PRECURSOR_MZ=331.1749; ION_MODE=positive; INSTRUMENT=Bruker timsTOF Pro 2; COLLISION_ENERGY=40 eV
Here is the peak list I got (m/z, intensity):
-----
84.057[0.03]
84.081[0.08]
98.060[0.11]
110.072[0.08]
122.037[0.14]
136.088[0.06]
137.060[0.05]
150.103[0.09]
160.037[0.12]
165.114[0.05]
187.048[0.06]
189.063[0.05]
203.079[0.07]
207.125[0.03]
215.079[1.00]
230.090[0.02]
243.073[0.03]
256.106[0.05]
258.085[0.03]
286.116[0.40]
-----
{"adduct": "[M+H]+", "neutral_losses": "C2H7N (dimethylamine or ethylamine) to 286.116", "formula": "C15H21F3N4O", "smiles": "Cc1cc(C(F)(F)F)cc(N2CCN(CCN(C)C)C(=O)C2)n1", "name": "1-[2-(dimethylamino)ethyl]-4-[6-methyl-4-(trifluoromethyl)pyridin-2-yl]piperazin-2-one"}
